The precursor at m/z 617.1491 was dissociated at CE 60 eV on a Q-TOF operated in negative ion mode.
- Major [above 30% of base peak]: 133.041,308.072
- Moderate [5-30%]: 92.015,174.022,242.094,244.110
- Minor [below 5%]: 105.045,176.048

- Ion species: [2M-H]-
- Neutral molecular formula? C13H15N3O4S
- Which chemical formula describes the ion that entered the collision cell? C26H29N6O8S2-
- Peak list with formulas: 244.110 C13H14N3O2-, 242.094 C13H12N3O2-, 174.022 C6H8NO3S-, 133.041 C7H5N2O-
- Which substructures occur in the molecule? amide, sulfone, furan, pyrazole
- Give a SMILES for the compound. O=C(NCC1CCS(=O)(=O)C1)c1cc(-c2ccco2)[nH]n1
- Name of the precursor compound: N-[(1,1-dioxo-1lambda6-thiolan-3-yl)methyl]-5-(furan-2-yl)-1H-pyrazole-3-carboxamide
